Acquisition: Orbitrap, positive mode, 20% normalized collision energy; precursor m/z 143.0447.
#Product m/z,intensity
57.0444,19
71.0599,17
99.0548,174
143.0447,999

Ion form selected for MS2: [M+H]+
Possible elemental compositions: C3H8F2N2S (-1.4 ppm), C5H6N2O3 (-2.9 ppm)
Give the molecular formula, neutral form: C5H6N2O3
Identify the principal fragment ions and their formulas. 99.0548 C4H7N2O+
SMILES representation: Cn1c(C(=O)O)c[nH]c1=O
